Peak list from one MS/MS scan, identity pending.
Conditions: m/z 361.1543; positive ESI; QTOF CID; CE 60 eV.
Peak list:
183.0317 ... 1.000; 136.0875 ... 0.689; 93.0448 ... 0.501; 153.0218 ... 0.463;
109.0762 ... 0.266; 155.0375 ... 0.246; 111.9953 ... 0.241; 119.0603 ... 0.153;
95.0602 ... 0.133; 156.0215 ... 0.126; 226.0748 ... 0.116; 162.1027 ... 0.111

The [M+H]+ assignment implies a neutral mass of 361.1543 - 1.0073 = 360.1470 Da.
Mass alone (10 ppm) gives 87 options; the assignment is C17H21ClN6O, error +1.4 ppm, RDBE 10.
Taking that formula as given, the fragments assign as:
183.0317 C8H8ClN2O+, loss of C9H14N4
155.0375 C7H8ClN2+, loss of C10H14N4O
153.0218 C7H6ClN2+, loss of C10H16N4O
136.0875 C7H10N3+, loss of C10H12ClN3O
119.0603 C7H7N2+, loss of C10H15ClN4O
111.9953 C5H3ClN+, loss of C12H19N5O
93.0448 C5H5N2+, loss of C12H17ClN4O
Each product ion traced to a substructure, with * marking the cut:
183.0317 *c1ncc(C(=O)N(C)C)cc1Cl
111.9953 *c1cnc(*)c(Cl)c1
93.0448 *c1nccnc1C
Formula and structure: C17H21ClN6O; Cc1nccnc1N1CCN(c2ncc(C(=O)N(C)C)cc2Cl)CC1
